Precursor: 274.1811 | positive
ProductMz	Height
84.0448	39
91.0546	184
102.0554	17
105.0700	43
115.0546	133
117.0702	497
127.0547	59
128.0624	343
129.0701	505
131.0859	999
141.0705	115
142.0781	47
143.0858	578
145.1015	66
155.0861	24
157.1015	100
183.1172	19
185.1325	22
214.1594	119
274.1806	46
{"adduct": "[M+H]+", "formula": "C17H23NO2", "rdbe": "7", "groups": "carboxylic acid, tertiary amine, benzene ring, piperidine", "smiles": "O=C(O)CCN1CCCC2(CCCc3ccccc32)C1", "instrument": "Bruker timsTOF Pro 2", "collision_energy": "40 eV", "ccs": "165.3"}
